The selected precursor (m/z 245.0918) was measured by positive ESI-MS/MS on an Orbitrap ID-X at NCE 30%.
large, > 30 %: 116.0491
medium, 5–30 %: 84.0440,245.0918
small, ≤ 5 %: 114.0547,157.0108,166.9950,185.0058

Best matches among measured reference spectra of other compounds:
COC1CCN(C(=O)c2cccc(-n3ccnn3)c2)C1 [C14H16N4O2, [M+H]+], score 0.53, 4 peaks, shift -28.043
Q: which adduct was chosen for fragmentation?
[M+H]+
Suggest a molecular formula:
C13H12N2O3
Loss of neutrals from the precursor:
C5H7NO3 (pyroglutamic acid) to 116.0491
Functional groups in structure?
carboxylic acid; lactam; nitrile; benzene ring
Canonical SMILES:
N#Cc1cccc(CN2C(=O)CCC2C(=O)O)c1
